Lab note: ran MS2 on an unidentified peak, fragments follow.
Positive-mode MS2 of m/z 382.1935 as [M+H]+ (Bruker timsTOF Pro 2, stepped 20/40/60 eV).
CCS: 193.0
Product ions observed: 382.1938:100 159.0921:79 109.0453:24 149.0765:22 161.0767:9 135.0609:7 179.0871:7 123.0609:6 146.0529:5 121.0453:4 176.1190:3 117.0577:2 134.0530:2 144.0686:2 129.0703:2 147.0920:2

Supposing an [M+H]+ ion, M works out to 382.1935 - 1.0073 = 381.1862 Da.
Q: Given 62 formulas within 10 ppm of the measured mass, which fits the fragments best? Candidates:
C19H25F2N3O3 -0.5 ppm, 100%
C15H24FN9S +0.7 ppm, 96%
C22H24FN3O2 +2.5 ppm, 100%
C17H25ClFN7 +4.8 ppm, 96%
C19H28FN3O2S -6.3 ppm, 100%
Fragment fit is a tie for C22H24FN3O2 and C19H25F2N3O3. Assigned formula C22H24FN3O2 (+2.5 ppm, RDBE 12).
Candidate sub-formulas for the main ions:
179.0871 C11H12FO+, loss of C11H13N3O
161.0767 C11H10F+, loss of C11H15N3O2
159.0921 C10H11N2+, loss of C12H14FNO2
149.0765 C10H10F+, loss of C12H15N3O2
146.0529 C10H7F+, loss of C12H18N3O2
135.0609 C9H8F+, loss of C13H17N3O2
123.0609 C8H8F+, loss of C14H17N3O2
121.0453 C8H6F+, loss of C14H19N3O2
109.0453 C7H6F+, loss of C15H19N3O2; fluorobenzyl
Bond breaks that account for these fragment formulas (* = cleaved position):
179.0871 *C1(c2cccc(F)c2)CCOCC1
159.0921 *Cc1nc2cc(C)ccc2n1C
Note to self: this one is Cc1ccc2c(c1)nc(CNC(=O)C1(c3cccc(F)c3)CCOCC1)n2C, C22H24FN3O2.
